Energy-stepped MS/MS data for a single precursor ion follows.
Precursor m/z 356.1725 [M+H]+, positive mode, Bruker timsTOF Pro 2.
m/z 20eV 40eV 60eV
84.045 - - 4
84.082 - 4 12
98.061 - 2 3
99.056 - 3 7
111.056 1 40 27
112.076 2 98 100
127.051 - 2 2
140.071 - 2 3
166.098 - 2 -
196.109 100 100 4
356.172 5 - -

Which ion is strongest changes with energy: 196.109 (C9H14N3O2+) at the low end, 112.076 (C6H10NO+) at the high end.
1. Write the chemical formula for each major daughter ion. 196.109 C9H14N3O2+, 112.076 C6H10NO+, 111.056 C5H7N2O+, 84.082 C5H10N+
2. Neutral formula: C18H21N5O3
3. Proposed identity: (2R,6R)-4-[(3-benzyl-1,2,4-oxadiazol-5-yl)methyl]-2-methyl-6-(5-methyl-1,3,4-oxadiazol-2-yl)morpholine
4. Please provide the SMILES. Cc1nnc(C2CN(Cc3nc(Cc4ccccc4)no3)CC(C)O2)o1
